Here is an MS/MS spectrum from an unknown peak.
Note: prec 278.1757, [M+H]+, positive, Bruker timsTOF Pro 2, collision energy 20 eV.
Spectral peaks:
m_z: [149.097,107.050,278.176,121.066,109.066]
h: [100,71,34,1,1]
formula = C16H23NO3
groups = carboxylic acid; tertiary amine; benzene ring; pyrrolidine
smiles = CC(C)Oc1ccccc1CN1CC(C)C(C(=O)O)C1
